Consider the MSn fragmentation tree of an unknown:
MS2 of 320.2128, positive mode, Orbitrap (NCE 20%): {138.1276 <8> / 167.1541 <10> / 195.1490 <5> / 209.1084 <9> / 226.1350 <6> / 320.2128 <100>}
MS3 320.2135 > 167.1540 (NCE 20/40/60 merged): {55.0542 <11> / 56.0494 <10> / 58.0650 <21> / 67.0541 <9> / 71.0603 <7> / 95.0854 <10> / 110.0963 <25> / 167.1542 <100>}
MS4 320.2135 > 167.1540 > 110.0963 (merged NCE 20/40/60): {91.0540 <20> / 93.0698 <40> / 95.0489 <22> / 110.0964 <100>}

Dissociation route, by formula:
C18H27FN3O+ -(C8H8FNO)-> C10H19N2+ -(C3H7N)-> C7H12N+
{"adduct": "[M+H]+", "formula": "C18H26FN3O", "smiles": "O=C(CN1CCNCC12CCCCC2)NCc1ccc(F)cc1"}
